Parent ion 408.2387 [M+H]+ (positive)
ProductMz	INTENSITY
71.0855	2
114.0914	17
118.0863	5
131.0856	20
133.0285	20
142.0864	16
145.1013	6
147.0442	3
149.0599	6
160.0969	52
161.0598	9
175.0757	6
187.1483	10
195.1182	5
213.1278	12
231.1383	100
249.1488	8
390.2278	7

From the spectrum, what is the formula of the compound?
C22H33NO6
Calculated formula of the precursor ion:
C22H34NO6+
Unsaturation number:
7
Natural-product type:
Terpenoids / Sesquiterpenoids
Can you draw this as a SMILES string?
CC(=O)NC(C(=O)OC1CCC(C)(C)C2CC=C3C(=O)OCC3(O)C12C)C(C)C
Name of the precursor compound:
Berkedrimane B
Organisms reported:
Penicillium solitum
Which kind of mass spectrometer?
Orbitrap ID-X
Which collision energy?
20% (normalized)
